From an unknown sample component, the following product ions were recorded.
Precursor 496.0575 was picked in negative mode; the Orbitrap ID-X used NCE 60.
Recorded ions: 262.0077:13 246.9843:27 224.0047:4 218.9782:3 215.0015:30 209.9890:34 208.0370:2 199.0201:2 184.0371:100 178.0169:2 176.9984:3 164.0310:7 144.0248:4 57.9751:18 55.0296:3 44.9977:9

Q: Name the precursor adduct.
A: [M+HCOO]-
Q: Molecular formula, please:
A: C18H13ClF3N7S
Q: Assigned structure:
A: Cn1c(SCc2nnnn2-c2ccc(C(F)(F)F)cc2)nnc1-c1ccccc1Cl
